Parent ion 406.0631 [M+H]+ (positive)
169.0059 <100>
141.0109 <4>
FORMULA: C18H16ClN3O4S
SMILES: C(=O)(Nc1nc(-c2ccc(OC)c(OC)c2)ns1)c1ccc(OC)c(Cl)c1
INSTRUMENT: Bruker timsTOF Pro 2
COLLISION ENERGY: 40 eV
CCS: 200.8
